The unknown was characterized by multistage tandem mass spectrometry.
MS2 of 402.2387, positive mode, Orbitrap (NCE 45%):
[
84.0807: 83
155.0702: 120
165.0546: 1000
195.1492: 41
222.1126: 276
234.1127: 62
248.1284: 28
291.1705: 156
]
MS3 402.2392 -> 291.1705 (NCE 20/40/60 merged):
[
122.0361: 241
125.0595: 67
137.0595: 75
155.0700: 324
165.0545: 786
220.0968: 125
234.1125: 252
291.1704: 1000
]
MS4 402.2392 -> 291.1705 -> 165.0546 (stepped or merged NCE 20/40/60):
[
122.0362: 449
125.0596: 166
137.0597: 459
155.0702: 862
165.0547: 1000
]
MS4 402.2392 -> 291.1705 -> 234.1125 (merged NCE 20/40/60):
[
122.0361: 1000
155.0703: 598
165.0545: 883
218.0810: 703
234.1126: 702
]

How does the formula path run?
C22H32N3O4+ -(C6H9NO)-> C16H23N2O3+ -(C7H14N2)-> C9H9O3+
C22H32N3O4+ -(C6H9NO)-> C16H23N2O3+ -(C3H7N)-> C13H16NO3+
Adduct	[M+H]+
Formula	C22H31N3O4
Smiles	COc1cc(OC)cc(C(=O)N2CCCN(C3CCN(CC4CC4)C3=O)CC2)c1
Name	1-(CYCLOPROPYLMETHYL)-3-[4-(3,5-DIMETHOXYBENZOYL)-1,4-DIAZEPAN-1-YL]PYRROLIDIN-2-ONE
